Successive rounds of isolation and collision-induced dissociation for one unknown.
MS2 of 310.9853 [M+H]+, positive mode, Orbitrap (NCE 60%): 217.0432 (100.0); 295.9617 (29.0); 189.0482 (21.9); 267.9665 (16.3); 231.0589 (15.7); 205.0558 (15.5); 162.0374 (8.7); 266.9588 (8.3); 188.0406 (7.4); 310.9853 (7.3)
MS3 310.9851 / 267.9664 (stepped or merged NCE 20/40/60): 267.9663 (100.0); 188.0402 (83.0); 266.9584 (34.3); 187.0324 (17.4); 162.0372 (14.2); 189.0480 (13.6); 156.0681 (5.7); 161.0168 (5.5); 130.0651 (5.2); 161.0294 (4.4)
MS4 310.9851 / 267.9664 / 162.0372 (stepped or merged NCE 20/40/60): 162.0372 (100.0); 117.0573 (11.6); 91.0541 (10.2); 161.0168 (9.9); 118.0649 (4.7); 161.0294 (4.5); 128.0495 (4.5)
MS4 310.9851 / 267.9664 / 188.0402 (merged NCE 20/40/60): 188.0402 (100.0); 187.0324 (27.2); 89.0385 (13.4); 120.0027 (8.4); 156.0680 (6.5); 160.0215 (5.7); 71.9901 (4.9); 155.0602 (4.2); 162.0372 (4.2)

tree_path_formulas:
C12H12BrN2OS+, minus C2H3O gives C10H9BrN2S+, minus BrH gives C10H8N2S+
{"formula": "C12H11BrN2OS", "smiles": "COc1ccc(C2=CSC3=NCCN23)cc1Br"}
